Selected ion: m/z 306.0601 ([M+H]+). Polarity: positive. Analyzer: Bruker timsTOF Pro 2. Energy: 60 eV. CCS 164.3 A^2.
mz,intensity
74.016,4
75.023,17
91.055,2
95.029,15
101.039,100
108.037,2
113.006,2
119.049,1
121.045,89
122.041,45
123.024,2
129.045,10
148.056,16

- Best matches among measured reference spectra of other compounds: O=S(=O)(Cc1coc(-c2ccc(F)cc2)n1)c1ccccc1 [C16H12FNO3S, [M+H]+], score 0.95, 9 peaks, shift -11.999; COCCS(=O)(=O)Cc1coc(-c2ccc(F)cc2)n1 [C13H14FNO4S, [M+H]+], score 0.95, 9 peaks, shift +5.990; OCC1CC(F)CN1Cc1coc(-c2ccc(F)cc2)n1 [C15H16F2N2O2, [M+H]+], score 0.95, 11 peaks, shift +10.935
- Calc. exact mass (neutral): 305.0522
- Possible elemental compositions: C12H13F2NO4S (-1.7 ppm), C15H12FNO3S (+2.1 ppm), C8H20NO5PS2 (+2.5 ppm), C18H11NO2S (+5.8 ppm); 61 CHNOPSFCl formulas within 10 ppm
- Molecular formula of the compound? C15H12FNO3S
- Fragment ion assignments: 148.056 C9H7FN+, 95.029 C6H4F+, 75.023 C6H3+
- Which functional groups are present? benzene ring, furan, aryl fluoride
- Identify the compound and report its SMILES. Cc1occc1S(=O)Cc1coc(-c2ccc(F)cc2)n1
